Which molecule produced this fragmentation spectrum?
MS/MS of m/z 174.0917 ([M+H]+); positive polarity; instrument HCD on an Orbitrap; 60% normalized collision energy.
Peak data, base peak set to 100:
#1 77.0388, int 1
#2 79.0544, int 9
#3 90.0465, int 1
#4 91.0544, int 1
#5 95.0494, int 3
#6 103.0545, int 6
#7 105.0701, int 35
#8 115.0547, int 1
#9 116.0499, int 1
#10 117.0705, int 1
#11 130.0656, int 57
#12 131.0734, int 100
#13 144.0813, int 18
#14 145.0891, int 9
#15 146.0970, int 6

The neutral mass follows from [M+H]+ as 174.0917 - 1.0073 = 173.0844 Da.
5 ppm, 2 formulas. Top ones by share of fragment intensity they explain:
C11H11NO +2.1 ppm, 100%
C8H12FNO2 -4.5 ppm, 5%
Best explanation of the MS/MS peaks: C11H11NO (+2.1 ppm, RDBE 7).
Can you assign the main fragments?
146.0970 C10H12N+, loss of carbon monoxide (CO)
145.0891 C10H11N+, loss of CHO
144.0813 C10H10N+, loss of formaldehyde (CH2O)
131.0734 C9H9N+, loss of C2H3O
130.0656 C9H8N+, loss of C2H4O; indolylmethyl (quinolinium)
We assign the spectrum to 1,7-dimethyl-1H-indole-3-carbaldehyde, formula C11H11NO, SMILES Cc1cccc2c(C=O)cn(C)c12.
